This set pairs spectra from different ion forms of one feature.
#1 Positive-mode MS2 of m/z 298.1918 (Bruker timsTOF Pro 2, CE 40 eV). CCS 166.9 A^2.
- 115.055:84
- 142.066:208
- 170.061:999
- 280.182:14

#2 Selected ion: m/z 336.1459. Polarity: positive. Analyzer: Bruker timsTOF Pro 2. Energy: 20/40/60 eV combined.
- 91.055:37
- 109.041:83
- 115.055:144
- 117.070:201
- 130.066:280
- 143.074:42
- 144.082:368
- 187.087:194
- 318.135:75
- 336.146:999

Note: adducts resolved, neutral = 297.1845 from 298.1918 as [M+H]+; 297.1827 from 336.1459 as [M+K]+.
Neutral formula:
C18H23N3O
MS2 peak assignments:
from the [M+K]+ precursor, 187.087 C11H11N2O+, 144.082 C10H10N+, 143.074 C10H9N+, 130.066 C9H8N+
Any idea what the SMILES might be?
Cc1ccc2cccc(C(=O)N3CCCC(CNC)C3)c2n1
